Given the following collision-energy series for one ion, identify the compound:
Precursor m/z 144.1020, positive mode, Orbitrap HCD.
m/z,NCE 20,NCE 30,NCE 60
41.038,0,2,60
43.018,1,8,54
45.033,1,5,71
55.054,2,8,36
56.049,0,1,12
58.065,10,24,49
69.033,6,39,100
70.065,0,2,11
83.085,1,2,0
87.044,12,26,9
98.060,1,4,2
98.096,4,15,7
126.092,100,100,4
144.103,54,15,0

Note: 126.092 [C7H12NO+] is the top peak at low CE, replaced by 69.033 [C4H5O+] once the energy is high.
- The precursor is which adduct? [M+H]+
- Which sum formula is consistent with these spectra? C7H13NO2
- Give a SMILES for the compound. CCC1NCCC1C(=O)O
- Identified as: 2-ethylpyrrolidine-3-carboxylic acid
